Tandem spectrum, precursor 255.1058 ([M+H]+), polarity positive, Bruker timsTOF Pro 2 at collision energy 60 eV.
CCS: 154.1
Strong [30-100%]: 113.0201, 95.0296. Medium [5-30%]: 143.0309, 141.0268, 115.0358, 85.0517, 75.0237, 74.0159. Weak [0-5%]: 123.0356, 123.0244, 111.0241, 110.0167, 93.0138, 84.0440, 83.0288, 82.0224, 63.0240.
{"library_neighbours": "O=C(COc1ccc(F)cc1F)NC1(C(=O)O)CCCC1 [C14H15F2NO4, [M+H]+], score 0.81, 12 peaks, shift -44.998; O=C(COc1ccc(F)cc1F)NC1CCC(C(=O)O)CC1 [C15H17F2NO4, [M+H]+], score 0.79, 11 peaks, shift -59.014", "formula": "C11H12F2N4O", "smiles": "CCCn1nnnc1COc1cc(F)ccc1F"}
